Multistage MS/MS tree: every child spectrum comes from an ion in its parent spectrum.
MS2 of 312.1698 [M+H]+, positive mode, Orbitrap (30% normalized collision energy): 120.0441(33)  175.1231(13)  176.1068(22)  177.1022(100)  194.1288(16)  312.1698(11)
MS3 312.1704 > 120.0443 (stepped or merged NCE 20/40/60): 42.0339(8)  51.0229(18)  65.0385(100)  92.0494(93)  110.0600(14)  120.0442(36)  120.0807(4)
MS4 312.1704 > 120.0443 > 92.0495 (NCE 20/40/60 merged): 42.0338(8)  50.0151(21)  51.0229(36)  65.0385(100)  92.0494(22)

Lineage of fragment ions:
C18H22N3O2+ -(C11H16N2O)-> C7H6NO+ -(CO)-> C6H6N+
Provide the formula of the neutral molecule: C18H21N3O2. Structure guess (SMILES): Cc1ccc(C(=O)NCCCNC(=O)Cc2ccccc2)cn1.
